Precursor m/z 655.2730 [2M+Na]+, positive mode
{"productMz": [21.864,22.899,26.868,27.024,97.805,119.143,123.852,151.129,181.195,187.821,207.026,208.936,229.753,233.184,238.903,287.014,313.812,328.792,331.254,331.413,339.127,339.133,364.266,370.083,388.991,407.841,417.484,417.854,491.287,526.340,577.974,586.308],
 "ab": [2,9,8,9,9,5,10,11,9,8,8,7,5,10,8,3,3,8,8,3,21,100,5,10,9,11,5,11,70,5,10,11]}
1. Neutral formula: C17H20N2O4
2. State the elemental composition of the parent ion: C34H40N4NaO8+
3. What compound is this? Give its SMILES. CCOC(=O)CN(Cc1ccc(C)cc1)C(=O)c1cc(C)on1
4. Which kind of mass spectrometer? Bruker timsTOF Pro 2
5. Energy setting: 20/40/60 eV combined
6. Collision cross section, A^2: 247.7
